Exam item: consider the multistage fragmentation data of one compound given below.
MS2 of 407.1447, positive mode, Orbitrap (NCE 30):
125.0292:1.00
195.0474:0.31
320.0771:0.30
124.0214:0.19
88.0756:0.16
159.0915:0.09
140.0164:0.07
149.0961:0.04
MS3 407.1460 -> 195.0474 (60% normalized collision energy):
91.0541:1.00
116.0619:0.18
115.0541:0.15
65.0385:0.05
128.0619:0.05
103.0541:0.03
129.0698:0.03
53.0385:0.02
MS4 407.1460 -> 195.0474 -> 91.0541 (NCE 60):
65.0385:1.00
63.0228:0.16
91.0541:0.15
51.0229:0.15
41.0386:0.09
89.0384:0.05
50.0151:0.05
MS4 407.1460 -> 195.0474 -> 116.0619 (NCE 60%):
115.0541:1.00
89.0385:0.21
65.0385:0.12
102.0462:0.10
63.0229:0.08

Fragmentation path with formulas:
C20H27N2O3S2+ -(C10H16N2OS)-> C10H11O2S+ -(C3H4O2S)-> C7H7+
C20H27N2O3S2+ -(C10H16N2OS)-> C10H11O2S+ -(CH3O2S)-> C9H8+
adduct: [M+H]+
formula: C20H26N2O3S2
smiles: O=S(=O)(NCC(c1cccs1)N1CCOCC1)c1ccc2c(c1)CCCC2
